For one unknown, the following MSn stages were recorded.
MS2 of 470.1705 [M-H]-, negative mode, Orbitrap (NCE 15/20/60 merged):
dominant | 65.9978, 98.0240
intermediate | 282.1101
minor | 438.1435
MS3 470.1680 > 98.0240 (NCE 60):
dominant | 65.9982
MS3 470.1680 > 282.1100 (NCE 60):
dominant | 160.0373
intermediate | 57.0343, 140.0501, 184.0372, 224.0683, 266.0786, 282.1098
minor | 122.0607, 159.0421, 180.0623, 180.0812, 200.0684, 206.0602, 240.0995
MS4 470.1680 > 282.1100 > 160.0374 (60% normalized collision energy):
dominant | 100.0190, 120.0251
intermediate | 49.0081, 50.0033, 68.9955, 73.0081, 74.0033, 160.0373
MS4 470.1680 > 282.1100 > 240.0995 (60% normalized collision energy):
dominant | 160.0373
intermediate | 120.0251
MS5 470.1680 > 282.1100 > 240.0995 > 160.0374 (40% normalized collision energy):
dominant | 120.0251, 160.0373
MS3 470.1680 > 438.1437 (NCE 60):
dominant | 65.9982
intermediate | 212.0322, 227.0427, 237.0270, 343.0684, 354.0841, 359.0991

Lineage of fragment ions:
C25H23F3N3O3- -(C21H19F3N2O)-> C4H4NO2-
C25H23F3N3O3- -(CH4O)-> C24H19F3N3O2-
- Which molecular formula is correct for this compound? C25H24F3N3O3
- Please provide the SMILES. COC(=O)C1=C(N)N(c2cccc(C(F)(F)F)c2)C2=C(C(=O)CC(C)(C)C2)C1c1cccnc1
